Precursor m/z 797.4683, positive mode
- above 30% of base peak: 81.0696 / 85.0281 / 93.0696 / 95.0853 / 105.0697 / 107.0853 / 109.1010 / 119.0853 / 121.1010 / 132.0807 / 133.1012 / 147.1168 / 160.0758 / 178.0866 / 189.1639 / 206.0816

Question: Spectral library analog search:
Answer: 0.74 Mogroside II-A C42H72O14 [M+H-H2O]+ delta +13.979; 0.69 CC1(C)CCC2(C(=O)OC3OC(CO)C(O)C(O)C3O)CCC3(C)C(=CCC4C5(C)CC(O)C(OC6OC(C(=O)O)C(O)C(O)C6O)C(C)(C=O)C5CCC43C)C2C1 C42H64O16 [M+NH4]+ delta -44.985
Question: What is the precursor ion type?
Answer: [M+H]+
Question: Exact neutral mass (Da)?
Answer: 796.4609
Question: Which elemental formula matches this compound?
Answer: C42H68O14
Question: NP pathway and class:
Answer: Terpenoids; Triterpenoids; Oleanane triterpenoids
Question: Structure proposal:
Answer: CC1(C)CCC2(C(=O)O)CCC3(C)C(=CCC4C5(C)CCC(OC6OC(CO)C(O)C(O)C6OC6OC(CO)C(O)C(O)C6O)C(C)(CO)C5CCC43C)C2C1
Question: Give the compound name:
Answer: (3beta,5xi,9xi)-3-{[2-O-(beta-D-Glucopyranosyl)-beta-D-glucopyranosyl]oxy}-23-hydroxyolean-12-en-28-oic acid
Question: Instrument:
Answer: Orbitrap ID-X
Question: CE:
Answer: 60% (normalized)
